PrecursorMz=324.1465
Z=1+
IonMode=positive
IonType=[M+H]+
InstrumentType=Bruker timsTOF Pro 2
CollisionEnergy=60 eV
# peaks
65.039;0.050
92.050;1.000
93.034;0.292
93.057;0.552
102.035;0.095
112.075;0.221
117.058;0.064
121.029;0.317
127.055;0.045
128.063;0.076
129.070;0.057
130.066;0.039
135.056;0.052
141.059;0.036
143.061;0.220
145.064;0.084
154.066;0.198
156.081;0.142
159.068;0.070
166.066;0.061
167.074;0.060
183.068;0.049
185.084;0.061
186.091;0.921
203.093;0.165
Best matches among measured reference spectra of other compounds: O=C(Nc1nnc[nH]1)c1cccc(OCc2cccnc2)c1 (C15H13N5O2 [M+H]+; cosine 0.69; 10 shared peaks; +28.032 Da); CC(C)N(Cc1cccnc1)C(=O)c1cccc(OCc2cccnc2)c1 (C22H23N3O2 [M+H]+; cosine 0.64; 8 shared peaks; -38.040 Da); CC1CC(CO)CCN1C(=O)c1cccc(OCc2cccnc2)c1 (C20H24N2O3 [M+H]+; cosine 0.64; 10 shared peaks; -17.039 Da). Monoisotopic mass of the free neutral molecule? 323.1382. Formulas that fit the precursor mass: C17H17N5O2 (+3.1 ppm), C11H19F2N5O4 (-4.0 ppm), C17H25NOS2 (+4.5 ppm), C16H21NO6 (+7.2 ppm); 34 CHNOPSFCl formulas within 10 ppm. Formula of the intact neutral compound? C17H17N5O2. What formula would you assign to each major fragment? 186.091 C12H12NO+, 93.057 C6H7N+, 92.050 C6H6N+. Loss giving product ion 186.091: C5H6N4O. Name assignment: N-(1,5-dimethyl-1H-1,2,4-triazol-3-yl)-3-[(pyridin-3-yl)methoxy]benzamide. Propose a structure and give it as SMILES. Cc1nc(NC(=O)c2cccc(OCc3cccnc3)c2)nn1C.
